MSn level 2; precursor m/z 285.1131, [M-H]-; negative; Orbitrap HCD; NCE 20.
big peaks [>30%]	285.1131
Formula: C17H18O4
Rdbe: 9
